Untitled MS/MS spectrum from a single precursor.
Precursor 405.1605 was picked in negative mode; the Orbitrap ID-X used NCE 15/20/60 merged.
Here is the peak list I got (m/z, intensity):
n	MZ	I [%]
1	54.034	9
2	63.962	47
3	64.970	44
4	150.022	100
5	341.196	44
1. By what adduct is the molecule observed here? [M-H]-
2. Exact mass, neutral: 406.1675
3. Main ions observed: 63.962 O2S-, 54.034 C3H4N-
4. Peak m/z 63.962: O2S-
5. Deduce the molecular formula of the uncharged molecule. C19H26N4O4S
6. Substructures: amide, sulfonamide, benzene ring, morpholine, pyrazole
7. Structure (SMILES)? O=C(Nc1ccc(CS(=O)(=O)N2CCOCC2)cc1)c1cc(CCC)nn1C
